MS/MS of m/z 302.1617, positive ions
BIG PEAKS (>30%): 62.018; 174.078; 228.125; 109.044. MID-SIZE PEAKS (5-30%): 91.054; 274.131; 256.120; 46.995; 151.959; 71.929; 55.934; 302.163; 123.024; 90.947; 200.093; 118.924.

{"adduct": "[M+H]+", "formula": "C15H19N5O2", "instrument": "Orbitrap ID-X", "collision_energy": "NCE 45"}
